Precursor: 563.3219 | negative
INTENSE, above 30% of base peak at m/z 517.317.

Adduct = [M+HCOO]-
Formula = C30H46O7
Np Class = Terpenoids / Triterpenoids / Lanostane, Tirucallane and Euphane triterpenoids
Smiles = CC(CC(=O)CC(C)C1CC(O)C2(C)C3=C(C(=O)CC12C)C1(C)CCC(O)C(C)(C)C1CC3O)C(=O)O
Name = Ganoderic Acid C2
Main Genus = Ganoderma
Instrument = Orbitrap ID-X
Collision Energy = NCE 15%
